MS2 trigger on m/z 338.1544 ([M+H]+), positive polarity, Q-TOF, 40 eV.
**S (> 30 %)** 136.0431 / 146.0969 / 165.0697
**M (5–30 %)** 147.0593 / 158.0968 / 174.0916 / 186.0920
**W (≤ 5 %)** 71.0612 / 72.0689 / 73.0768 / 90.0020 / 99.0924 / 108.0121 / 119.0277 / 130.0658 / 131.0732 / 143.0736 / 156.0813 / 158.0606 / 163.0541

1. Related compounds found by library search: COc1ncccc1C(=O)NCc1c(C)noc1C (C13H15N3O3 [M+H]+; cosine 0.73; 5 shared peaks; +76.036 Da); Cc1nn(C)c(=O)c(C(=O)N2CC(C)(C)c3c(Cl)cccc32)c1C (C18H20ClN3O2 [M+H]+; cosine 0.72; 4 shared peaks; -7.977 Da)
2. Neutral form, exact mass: 337.1460
3. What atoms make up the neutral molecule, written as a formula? C16H23N3O3S
4. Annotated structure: CCS(=O)(=O)NCCN1CC(=O)Nc2cccc3c2C1CCC3
